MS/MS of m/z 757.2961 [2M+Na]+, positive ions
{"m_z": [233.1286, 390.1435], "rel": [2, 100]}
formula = C20H21N3O4
precursor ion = C40H42N6NaO8+
fragments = 390.1435 C20H21N3NaO4+
smiles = Cc1cc(C)c(NC(=O)CN(C)C(=O)c2cc(-c3ccco3)on2)c(C)c1
name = 2-{1-[5-(furan-2-yl)-1,2-oxazol-3-yl]-N-methylformamido}-N-(2,4,6-trimethylphenyl)acetamide
instrument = Bruker timsTOF Pro 2
collision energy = stepped 20/40/60 eV
ccs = 268.1
